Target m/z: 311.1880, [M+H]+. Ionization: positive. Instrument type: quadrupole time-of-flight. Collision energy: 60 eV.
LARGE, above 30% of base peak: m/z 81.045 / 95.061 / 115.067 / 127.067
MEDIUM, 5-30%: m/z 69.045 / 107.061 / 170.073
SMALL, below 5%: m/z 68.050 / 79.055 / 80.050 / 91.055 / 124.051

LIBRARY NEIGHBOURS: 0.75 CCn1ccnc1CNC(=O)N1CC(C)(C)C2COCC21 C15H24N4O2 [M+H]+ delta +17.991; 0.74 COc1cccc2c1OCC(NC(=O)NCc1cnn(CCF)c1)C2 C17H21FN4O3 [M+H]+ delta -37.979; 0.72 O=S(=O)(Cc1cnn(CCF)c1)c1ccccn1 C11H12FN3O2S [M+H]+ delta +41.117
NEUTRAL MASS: 310.1805
FORMULA: C15H23FN4O2
FRAGMENTS: 127.067 C6H8FN2+, 115.067 C5H8FN2+, 69.045 C3H5N2+
RDBE: 6
GROUPS: urea, pyrazole
SMILES: O=C(NCc1cnn(CCF)c1)NC1CCC2(CC1)COC2
NAME: 1-{[1-(2-fluoroethyl)-1H-pyrazol-4-yl]methyl}-3-{2-oxaspiro[3.5]nonan-7-yl}urea
